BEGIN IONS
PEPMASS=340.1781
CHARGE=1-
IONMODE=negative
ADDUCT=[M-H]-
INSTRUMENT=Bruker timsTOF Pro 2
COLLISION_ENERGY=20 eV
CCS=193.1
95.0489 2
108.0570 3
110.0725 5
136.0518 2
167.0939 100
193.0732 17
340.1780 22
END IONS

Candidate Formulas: C9H25FN9O2P (+0.3 ppm), C18H23N5O2 (+0.6 ppm), C14H29ClFN3O3 (-8.1 ppm); 30 CHNOPSFCl formulas within 10 ppm
Formula: C18H23N5O2
Fragments: 193.0732 C8H9N4O2-, 167.0939 C7H11N4O-, 110.0725 C5H8N3-
Smiles: Cc1cc(NC(=O)NC2CCCc3ccccc32)nn1CC(=O)NC
